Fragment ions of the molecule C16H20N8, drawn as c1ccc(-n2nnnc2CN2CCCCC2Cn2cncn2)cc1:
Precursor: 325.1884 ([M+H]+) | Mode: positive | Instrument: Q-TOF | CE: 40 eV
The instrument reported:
[81.070,0.03](C6H9+) [82.065,0.23](C5H8N+) [110.097,1.00](C7H12N+) [131.061,0.07](C8H7N2+) [179.130,0.48](C9H15N4+)
